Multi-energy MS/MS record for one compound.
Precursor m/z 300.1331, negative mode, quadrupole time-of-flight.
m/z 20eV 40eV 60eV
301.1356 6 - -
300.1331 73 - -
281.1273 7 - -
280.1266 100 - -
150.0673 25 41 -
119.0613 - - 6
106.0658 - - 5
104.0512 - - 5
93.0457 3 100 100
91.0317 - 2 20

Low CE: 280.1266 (C14H16F2N3O-) most intense. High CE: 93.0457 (C5H5N2-) most intense.
Question: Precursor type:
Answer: [M-H]-
Question: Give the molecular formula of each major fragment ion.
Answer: 280.1266 C14H16F2N3O-, 150.0673 C7H8N3O-, 93.0457 C5H5N2-
Question: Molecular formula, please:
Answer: C14H18F3N3O
Question: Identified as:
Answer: N-methyl-2-{[3-(trifluoromethyl)cyclohexyl]amino}pyridine-3-carboxamide
Question: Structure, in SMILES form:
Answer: CNC(=O)c1cccnc1NC1CCCC(C(F)(F)F)C1
